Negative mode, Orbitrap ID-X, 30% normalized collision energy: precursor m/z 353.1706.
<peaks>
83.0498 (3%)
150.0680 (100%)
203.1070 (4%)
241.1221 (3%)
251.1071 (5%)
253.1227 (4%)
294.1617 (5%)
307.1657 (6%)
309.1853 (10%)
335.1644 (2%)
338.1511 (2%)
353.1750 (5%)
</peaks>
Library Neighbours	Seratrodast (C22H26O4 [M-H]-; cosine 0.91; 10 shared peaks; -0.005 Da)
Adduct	[M+HCOO]-
Neutral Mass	308.1736
Formula	C16H24N2O4
Precursor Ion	C17H25N2O6-
Fragments	307.1657 C16H23N2O4-
